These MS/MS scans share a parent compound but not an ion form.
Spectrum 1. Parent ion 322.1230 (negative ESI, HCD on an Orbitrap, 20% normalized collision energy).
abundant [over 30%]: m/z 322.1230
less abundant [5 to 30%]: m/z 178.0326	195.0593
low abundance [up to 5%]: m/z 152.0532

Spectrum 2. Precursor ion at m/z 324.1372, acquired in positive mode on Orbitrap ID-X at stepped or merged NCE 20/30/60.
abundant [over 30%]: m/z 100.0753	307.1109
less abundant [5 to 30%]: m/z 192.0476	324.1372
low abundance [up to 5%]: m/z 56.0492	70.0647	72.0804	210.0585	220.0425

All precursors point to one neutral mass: 323.1303 from 322.1230 as [M-H]-; 323.1299 from 324.1372 as [M+H]+.
formula: C15H21N3O3S
fragments: from the [M+H]+ precursor, 307.1109 C15H19N2O3S+; 192.0476 C10H10NOS+; 100.0753 C5H10NO+; 70.0647 C4H8N+; 56.0492 C3H6N+
name: 2-[(morpholin-4-ylacetyl)amino]-4,5,6,7-tetrahydro-1-benzothiophene-3-carboxamide
smiles: NC(=O)c1c(NC(=O)CN2CCOCC2)sc2c1CCCC2
